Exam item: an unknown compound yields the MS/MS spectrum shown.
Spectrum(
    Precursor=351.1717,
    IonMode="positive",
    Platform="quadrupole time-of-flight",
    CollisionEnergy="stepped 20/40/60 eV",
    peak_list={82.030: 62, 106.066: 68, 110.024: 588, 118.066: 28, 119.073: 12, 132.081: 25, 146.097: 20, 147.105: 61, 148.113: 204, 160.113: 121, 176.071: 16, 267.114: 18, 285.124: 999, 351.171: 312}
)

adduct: [M+H-H2O]+
formula: C21H24N2O4
smiles: O=C(c1ccc(N2CCOCC2)cc1)N1CCOC(c2cccc(O)c2)C1
name: 3-{4-[4-(morpholin-4-yl)benzoyl]morpholin-2-yl}phenol
